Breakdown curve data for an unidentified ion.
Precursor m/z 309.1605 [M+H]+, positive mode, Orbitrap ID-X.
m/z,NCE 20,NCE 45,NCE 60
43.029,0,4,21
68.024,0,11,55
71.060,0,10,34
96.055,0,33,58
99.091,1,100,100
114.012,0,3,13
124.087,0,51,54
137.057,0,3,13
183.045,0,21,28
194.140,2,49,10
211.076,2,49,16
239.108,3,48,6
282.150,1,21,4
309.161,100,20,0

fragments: 194.140 C9H16N5+, 114.012 C3H4N3S+, 68.024 C2H2N3+
formula: C12H20N8S
smiles: CCNc1nc(N(CC)CC)nc(-n2cnc(SC)n2)n1
name: N2,N2,N4-TRIETHYL-6-[3-(METHYLSULFANYL)-1H-1,2,4-TRIAZOL-1-YL]-1,3,5-TRIAZINE-2,4-DIAMINE
